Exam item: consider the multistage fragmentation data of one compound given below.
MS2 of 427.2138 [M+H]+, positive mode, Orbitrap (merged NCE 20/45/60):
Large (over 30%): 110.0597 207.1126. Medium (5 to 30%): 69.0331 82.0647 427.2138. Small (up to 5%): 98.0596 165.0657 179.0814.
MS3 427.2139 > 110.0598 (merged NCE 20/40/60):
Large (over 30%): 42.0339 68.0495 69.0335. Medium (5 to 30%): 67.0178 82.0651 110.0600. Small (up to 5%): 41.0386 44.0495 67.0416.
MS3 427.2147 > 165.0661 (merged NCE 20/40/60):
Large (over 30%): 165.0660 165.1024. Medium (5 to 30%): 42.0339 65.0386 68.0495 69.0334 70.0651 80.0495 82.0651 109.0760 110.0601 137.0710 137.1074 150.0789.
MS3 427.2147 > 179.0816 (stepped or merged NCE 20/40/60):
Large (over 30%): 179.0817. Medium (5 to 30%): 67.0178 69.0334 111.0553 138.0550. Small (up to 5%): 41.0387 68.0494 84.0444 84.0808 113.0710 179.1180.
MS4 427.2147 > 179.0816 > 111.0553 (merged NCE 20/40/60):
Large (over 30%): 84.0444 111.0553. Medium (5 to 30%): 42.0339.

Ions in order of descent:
C23H28FN4O3+ -(C15H19FN2O)-> C8H9N2O2+
C23H28FN4O3+ -(C14H17FN2O)-> C9H11N2O2+ -(C4H4O)-> C5H7N2O+
Deduce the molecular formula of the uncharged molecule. C23H27FN4O3
Based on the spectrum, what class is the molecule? Organoheterocyclic compounds / Pyridopyrimidines
What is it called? Paliperidone
Identify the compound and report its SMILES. Cc1nc2n(c(=O)c1CCN1CCC(c3noc4cc(F)ccc34)CC1)CCCC2O
